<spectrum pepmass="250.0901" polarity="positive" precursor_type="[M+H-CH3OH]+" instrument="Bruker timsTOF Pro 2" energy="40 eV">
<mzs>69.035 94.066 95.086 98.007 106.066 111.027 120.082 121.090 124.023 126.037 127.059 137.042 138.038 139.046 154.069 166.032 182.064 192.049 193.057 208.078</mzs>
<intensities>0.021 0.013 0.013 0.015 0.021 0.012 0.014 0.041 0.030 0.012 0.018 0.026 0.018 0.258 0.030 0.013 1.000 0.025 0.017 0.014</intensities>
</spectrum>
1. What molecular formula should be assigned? C14H19NO3S
2. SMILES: COC(=O)c1cc(C(C)(C)C)sc1NC(=O)C1CC1
